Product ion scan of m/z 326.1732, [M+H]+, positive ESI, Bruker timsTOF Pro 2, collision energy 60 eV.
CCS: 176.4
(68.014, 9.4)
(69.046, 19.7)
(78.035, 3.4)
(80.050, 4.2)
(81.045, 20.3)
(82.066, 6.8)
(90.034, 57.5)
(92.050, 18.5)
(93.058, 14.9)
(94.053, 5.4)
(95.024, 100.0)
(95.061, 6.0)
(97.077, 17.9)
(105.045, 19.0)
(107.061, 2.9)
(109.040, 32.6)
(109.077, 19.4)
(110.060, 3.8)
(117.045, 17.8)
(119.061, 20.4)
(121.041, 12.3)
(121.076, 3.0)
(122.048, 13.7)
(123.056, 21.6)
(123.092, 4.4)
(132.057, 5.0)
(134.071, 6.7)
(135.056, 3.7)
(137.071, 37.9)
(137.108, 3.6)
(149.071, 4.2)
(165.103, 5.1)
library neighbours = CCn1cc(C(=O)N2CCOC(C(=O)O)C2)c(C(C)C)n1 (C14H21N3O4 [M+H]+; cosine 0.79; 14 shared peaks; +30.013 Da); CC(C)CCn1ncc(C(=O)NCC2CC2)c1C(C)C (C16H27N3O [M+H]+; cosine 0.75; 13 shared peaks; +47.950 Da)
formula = C16H19N7O
smiles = CCn1cc(C(=O)Nc2cccc(-n3cnnn3)c2)c(C(C)C)n1
